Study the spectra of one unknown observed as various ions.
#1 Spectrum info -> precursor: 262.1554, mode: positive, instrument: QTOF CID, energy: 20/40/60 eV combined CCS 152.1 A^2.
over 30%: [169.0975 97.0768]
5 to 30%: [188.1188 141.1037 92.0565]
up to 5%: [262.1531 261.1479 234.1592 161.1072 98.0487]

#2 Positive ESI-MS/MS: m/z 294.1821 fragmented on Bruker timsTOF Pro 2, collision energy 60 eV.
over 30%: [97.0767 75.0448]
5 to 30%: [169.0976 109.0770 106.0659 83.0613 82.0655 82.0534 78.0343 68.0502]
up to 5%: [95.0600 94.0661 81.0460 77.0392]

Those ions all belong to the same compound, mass 293.1743 from 262.1554 as [M+H-CH3OH]+; 293.1748 from 294.1821 as [M+H]+.
- Molecular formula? C15H23N3O3
- Major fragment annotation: from the [M+H]+ precursor, 106.0659 C7H8N+; 97.0767 C5H9N2+; 83.0613 C4H7N2+; 75.0448 C3H7O2+; 68.0502 C4H6N+
- What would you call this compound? 2,2-dimethoxy-1-{4-[2-(pyridin-4-yl)ethyl]piperazin-1-yl}ethan-1-one
- 2D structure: COC(OC)C(=O)N1CCN(CCc2ccncc2)CC1
